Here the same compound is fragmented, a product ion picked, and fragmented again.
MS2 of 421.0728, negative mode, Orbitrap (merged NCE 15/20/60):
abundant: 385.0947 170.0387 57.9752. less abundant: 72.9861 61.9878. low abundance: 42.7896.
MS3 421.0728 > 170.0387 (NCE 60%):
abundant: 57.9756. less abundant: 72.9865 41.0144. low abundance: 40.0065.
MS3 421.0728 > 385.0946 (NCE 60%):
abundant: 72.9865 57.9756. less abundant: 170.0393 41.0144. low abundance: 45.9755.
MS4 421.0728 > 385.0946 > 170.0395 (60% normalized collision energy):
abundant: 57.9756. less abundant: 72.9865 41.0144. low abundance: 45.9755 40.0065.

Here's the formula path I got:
C16H17ClF3N4O2S- -(ClH)-> C16H16F3N4O2S- -(C10H8F3NO)-> C6H8N3OS-
Ionization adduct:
[M+Cl]-
Formula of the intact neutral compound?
C16H17F3N4O2S
Compound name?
3-[5-(oxolan-2-yl)-1,3,4-thiadiazol-2-yl]-1-{1-[3-(trifluoromethyl)phenyl]ethyl}urea
Annotated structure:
CC(NC(=O)Nc1nnc(C2CCCO2)s1)c1cccc(C(F)(F)F)c1
